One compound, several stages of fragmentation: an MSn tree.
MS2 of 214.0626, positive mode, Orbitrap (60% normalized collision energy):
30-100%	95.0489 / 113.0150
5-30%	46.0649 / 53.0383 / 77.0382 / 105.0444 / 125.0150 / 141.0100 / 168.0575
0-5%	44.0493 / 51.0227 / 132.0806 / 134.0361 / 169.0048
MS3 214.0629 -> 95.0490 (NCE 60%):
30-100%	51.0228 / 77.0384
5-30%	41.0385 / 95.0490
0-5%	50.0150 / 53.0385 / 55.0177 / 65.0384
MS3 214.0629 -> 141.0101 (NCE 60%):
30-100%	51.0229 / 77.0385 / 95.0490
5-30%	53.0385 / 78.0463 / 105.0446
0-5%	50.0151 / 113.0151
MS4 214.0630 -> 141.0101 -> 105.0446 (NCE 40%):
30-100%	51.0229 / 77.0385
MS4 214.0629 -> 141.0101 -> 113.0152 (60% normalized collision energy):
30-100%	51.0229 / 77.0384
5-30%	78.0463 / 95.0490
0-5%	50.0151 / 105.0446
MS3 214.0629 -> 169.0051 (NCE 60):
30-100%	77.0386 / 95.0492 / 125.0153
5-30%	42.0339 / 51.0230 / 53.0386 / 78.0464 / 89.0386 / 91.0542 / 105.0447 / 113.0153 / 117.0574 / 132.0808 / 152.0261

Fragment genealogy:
C10H13ClNO2+ -(C3H7NO)-> C7H6ClO+ -(CO)-> C6H6Cl+
C10H13ClNO2+ -(C2H7N)-> C8H6ClO2+
- Anyone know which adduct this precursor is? [M+H]+
- Provide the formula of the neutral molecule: C10H12ClNO2
- Can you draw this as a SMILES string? CN(C)C(C(=O)O)c1ccccc1Cl
